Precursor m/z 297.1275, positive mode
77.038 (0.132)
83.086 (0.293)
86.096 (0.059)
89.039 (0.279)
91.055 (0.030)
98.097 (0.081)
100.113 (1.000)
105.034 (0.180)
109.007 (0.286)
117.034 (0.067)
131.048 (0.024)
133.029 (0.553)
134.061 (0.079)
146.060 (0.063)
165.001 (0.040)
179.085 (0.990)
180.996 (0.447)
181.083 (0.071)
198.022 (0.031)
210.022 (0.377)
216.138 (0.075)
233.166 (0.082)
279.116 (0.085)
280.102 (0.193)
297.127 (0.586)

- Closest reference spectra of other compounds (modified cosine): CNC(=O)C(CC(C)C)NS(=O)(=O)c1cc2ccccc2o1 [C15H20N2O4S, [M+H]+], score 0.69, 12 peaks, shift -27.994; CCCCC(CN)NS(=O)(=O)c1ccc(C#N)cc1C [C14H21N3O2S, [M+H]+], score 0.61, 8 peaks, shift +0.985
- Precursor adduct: [M+H]+
- What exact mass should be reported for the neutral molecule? 296.1195
- Write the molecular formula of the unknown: C14H20N2O3S
- Write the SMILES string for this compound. CCCCC(CN)NS(=O)(=O)c1cc2ccccc2o1
- MS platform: Bruker timsTOF Pro 2
- Which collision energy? stepped 20/40/60 eV
- CCS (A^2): 173.4
